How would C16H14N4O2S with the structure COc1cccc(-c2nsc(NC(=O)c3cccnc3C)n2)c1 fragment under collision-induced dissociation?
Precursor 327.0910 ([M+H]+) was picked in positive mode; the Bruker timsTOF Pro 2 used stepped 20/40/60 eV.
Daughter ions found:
92.0506 24
93.0579 8
119.0614 6
120.0454 36
133.0583 9
134.0532 2
145.0406 2
161.0592 9
162.0668 11
166.0329 5
194.0391 33
208.0548 6
327.0918 100
